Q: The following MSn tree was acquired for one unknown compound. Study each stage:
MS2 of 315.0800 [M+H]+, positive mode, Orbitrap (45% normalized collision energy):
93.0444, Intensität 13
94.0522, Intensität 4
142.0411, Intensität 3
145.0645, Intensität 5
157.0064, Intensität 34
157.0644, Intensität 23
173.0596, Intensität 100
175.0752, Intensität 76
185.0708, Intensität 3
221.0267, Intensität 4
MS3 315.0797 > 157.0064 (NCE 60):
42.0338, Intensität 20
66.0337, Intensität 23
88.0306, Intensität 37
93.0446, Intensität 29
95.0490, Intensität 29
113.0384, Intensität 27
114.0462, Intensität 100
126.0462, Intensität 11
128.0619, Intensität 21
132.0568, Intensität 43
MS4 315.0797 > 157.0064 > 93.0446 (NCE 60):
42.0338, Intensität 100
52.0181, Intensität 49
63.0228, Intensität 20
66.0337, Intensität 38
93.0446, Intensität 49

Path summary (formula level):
C16H15N2O3S+ -(C11H10O)-> C5H5N2O2S+ -(O2S)-> C5H5N2+
- Formula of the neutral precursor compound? C16H14N2O3S
- Structural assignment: COc1ccc(S(=O)(=O)Nc2ccncc2)c2ccccc12
